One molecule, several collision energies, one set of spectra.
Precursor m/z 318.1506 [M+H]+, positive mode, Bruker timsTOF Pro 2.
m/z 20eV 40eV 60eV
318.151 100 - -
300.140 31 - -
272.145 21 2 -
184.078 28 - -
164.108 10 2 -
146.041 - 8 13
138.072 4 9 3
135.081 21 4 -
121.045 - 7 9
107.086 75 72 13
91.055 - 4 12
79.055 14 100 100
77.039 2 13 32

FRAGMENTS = 300.140 C18H19FNO2+; 272.145 C17H19FNO+; 184.078 C9H11FNO2+; 146.041 C9H5FN+; 135.081 C9H11O+; 107.086 C8H11+; 91.055 C7H7+
FORMULA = C18H20FNO3
SMILES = O=C(O)C(CNC(=O)C1CC2C=CC1CC2)c1ccc(F)cc1
NAME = rac-3-{[(1R,2R,4R)-bicyclo[2.2.2]oct-5-en-2-yl]formamido}-2-(4-fluorophenyl)propanoic acid
